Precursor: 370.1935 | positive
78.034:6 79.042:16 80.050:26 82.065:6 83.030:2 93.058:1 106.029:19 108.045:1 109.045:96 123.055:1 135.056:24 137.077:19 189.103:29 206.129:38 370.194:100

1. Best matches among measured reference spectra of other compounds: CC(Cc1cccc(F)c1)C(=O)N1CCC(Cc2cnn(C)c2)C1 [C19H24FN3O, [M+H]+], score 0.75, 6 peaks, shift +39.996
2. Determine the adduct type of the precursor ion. [M+H]+
3. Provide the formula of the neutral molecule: C21H24FN3O2
4. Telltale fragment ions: 109.045 = fluorobenzyl
5. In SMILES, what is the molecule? C(c1ccccc1F)C(C)C(=O)NC1CCN(C(=O)c2ccncc2)CC1
6. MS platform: Bruker timsTOF Pro 2
7. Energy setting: 20/40/60 eV combined
8. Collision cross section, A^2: 190.7
